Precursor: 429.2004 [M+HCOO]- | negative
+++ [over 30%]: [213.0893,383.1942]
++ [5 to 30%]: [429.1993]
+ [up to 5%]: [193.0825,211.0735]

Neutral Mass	384.2025
Formula	C20H27F3N2O2
Fragments	383.1942 C20H26F3N2O2-, 213.0893 C12H12F3-, 193.0825 C12H11F2-
Rdbe	7
Smiles	O=C(NCC1(c2cccc(C(F)(F)F)c2)CCCC1)N1CCCC(CO)C1
Instrument	Bruker timsTOF Pro 2
Collision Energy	stepped 20/40/60 eV
Ccs	197.4
